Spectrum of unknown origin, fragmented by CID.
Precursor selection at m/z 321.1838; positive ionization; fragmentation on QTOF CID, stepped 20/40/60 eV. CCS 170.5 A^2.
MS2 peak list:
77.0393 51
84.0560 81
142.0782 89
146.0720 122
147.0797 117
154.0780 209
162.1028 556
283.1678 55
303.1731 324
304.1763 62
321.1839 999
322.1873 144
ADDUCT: [M+H]+
NEUTRAL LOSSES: H2O (water) to 303.1731
FORMULA: C15H21FN6O
SMILES: c1(CC)ncnc(NCC2CC(c3nncn3C)CC2O)c1F
